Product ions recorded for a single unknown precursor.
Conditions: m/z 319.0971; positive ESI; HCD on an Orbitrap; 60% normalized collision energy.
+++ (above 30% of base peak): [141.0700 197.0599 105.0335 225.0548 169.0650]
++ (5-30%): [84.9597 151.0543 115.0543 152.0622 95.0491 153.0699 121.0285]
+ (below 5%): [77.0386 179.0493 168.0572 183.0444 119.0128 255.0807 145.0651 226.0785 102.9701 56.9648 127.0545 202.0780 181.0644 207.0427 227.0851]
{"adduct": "[M+H]+", "neutral_mass": "318.0892", "formula": "C20H14O4", "rdbe": "14", "groups": "lactone; phenol; benzene ring", "name": "phenolphthalein", "smiles": "C1(c2ccc(O)cc2)(c2ccc(O)cc2)OC(=O)c2ccccc21"}
